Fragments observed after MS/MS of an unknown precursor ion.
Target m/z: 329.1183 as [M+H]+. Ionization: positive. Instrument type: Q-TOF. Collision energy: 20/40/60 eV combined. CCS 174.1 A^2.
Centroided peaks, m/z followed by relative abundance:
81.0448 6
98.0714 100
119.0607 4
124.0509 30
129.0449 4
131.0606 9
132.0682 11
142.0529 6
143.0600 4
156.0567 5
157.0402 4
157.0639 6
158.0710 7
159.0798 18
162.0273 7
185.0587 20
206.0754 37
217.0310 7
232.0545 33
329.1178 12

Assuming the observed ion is [M+H]+, M is 329.1183 - 1.0073 = 328.1110 Da.
Formula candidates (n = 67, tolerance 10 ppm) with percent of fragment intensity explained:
C15H16N6OS +1.2 ppm, 98%
C12H17FN6O2S -2.3 ppm, 98%
C14H18ClFN4O2 +2.4 ppm, 97%
C13H18FN4O3P +3.0 ppm, 98%
C13H21N4O2PS -3.8 ppm, 98%
Rather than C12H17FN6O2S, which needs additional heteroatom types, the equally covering C15H16N6OS is selected (+1.2 ppm, RDBE 11).
How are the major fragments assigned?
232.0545 C11H10N3OS+, loss of C4H7N3
217.0310 C8H5N6S+, loss of C7H12O
206.0754 C10H12N3S+, loss of C5H5N3O
158.0710 C9H8N3+, loss of C6H9N3OS
156.0567 C9H6N3+, loss of C6H11N3OS
142.0529 C9H6N2+, loss of C6H11N4OS
124.0509 C5H6N3O+, loss of C10H11N3S
98.0714 C4H8N3+, loss of C11H9N3OS
81.0448 C4H5N2+, loss of C11H12N4OS
The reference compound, S(C)c1cnn(-c2ccccc2)c1NC(=O)Nc1ccn(C)n1, has the formula C15H16N6OS.
